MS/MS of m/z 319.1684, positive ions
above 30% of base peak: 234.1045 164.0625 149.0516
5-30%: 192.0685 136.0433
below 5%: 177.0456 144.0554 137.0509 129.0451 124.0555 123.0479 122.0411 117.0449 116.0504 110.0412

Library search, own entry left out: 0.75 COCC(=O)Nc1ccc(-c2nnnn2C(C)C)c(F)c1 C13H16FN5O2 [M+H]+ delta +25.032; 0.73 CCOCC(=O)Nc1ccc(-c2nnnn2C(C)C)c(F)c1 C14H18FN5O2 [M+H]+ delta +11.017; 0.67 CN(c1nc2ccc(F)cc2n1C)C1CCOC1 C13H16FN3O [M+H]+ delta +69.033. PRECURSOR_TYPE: [M+H]+. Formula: C15H19FN6O. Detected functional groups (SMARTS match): amide, aniline nitrogen, benzene ring, aryl fluoride. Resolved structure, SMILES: CC(C)n1nnnc1-c1ccc(NCC(=O)NC2CC2)cc1F. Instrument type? Bruker timsTOF Pro 2. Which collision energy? 40 eV. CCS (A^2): 181.1.
